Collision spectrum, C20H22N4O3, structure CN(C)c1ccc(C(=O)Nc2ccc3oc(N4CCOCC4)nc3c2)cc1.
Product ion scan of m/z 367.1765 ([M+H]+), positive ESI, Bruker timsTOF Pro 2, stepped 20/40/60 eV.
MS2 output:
# HIGH (30-100%)
148.0762 [C9H10NO+], 367.1777 [C20H23N4O3+]
# MID (5-30%)
120.0813 [C8H10N+], 134.0606 [C8H8NO+], 323.1514 [C18H19N4O2+]
# LOW (0-5%)
202.0616 [C10H8N3O2+], 219.1007, 351.1457 [C19H19N4O3+]
Ion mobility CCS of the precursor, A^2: 201.1
